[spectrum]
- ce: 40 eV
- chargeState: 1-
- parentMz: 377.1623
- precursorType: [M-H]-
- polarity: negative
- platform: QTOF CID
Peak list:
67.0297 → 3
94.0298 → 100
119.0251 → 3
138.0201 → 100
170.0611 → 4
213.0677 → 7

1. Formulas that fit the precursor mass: C15H27ClF4N2O2 (-0.4 ppm), C21H22N4O3 (+1.0 ppm), C15H23N8O2P (+3.7 ppm), C11H23ClF4N8 (+6.7 ppm), C13H29ClF2N4O2S (+7.4 ppm); 87 CHNOPSFCl formulas within 10 ppm
2. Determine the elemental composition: C21H22N4O3
3. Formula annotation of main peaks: 213.0677 C12H9N2O2-; 170.0611 C11H8NO-; 94.0298 C5H4NO-; 67.0297 C3H3N2-
4. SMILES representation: c1ccc(Oc2cnccc2C(=O)NC2CC(Cn3cccn3)CC2O)cc1
